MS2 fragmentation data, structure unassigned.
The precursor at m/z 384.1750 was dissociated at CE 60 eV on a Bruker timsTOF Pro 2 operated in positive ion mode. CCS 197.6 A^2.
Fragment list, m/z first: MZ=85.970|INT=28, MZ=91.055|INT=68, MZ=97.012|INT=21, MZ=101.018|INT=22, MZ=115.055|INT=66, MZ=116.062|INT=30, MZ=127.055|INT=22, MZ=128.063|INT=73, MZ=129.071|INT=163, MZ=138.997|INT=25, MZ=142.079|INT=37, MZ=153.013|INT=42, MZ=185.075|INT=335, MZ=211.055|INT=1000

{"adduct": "[M+H]+", "formula": "C21H25N3O2S", "groups": "urea, benzene ring, thiazole", "smiles": "O=C(Nc1ncc(C2CCOCC2)s1)N1CC2(CCC2)C1c1ccccc1"}
